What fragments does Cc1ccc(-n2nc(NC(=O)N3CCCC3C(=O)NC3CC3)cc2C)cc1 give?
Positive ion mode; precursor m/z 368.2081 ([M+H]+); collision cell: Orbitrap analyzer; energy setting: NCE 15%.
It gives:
368.2065, 8
311.1503, 17
214.0977, 40
178.0975, 2
155.1178, 100
70.0653, 2
